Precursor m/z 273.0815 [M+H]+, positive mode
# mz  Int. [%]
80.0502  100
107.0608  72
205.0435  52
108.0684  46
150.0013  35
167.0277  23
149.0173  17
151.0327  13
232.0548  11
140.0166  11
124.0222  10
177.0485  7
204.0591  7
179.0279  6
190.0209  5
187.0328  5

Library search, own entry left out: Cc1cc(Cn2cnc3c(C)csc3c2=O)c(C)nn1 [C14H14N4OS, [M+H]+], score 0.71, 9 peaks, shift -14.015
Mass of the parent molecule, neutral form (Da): 272.0732
From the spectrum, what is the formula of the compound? C13H12N4OS
Main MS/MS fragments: 150.0013 C7H4NOS+, 108.0684 C6H8N2+, 107.0608 C6H7N2+
Enter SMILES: Cc1ncc(Cn2cnc3c(C)csc3c2=O)cn1
MS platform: Bruker timsTOF Pro 2
Energy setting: 40 eV
